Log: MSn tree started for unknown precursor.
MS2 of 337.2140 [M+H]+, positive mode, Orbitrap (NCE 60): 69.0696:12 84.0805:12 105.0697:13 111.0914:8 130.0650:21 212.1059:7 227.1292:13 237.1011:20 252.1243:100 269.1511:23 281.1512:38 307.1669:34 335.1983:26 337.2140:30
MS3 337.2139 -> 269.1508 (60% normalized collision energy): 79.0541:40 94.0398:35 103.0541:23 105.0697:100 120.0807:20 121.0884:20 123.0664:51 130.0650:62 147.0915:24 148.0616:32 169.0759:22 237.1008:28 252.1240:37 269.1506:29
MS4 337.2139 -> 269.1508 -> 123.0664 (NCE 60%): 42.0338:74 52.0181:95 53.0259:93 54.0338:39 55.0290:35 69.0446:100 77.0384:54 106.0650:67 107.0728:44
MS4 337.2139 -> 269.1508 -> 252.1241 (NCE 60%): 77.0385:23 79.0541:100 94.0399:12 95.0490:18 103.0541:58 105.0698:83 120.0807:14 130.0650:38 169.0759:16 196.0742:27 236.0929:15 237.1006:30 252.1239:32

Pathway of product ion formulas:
C19H25N6+ -(C5H8)-> C14H17N6+ -(H3N)-> C14H14N5+
State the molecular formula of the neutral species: C19H24N6
Substance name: N-(2,4-dimethylphenyl)-1-methyl-6-(piperidin-1-yl)-1H-pyrazolo[3,4-d]pyrimidin-4-amine
What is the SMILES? Cc1ccc(Nc2nc(N3CCCCC3)nc3c2cnn3C)c(C)c1
